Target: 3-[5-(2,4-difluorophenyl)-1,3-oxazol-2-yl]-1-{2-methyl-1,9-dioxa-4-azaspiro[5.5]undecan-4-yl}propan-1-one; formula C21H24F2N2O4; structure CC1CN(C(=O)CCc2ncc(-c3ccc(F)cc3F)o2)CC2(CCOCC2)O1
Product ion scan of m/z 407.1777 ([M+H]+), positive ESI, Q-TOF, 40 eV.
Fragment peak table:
M/Z  Rel. Int.  ion
139.036  14
194.042  73  C10H6F2NO+
208.058  6  C11H8F2NO+
236.052  100  C12H8F2NO2+
293.110  5  C15H15F2N2O2+
389.168  10  C21H23F2N2O3+
